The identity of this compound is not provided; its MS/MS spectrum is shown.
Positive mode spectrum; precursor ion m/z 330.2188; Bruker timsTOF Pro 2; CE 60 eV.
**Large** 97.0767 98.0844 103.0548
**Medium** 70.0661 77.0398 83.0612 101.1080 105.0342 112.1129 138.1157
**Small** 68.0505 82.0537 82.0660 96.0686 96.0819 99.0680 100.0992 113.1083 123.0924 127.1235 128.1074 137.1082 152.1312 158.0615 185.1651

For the [M+H]+ case the neutral comes to 330.2188 - 1.0073 = 329.2115 Da.
How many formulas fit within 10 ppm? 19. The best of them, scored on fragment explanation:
C12H27N9S +1.6 ppm, 94%
C19H27N3O2 +3.6 ppm, 100%
C14H28ClN7 +6.2 ppm, 65%
C14H25F2N7 -7.4 ppm, 94%
C12H24FN9O +8.3 ppm, 99%
Fragment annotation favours C19H27N3O2, with a +3.6 ppm error and RDBE of 8.
Fragment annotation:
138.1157 C8H14N2+, loss of C11H14NO2
112.1129 C7H14N+, loss of C12H14N2O2
101.1080 C5H13N2+, loss of C14H15NO2
98.0844 C5H10N2+, loss of C14H18NO2
97.0767 C5H9N2+, loss of C14H19NO2
77.0398 C6H5+, loss of C13H23N3O2; phenyl
70.0661 C4H8N+, loss of C15H20N2O2
Identified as CCC(C)(O)CN1CCN(Cc2nc(-c3ccccc3)co2)CC1 (molecular formula C19H27N3O2).
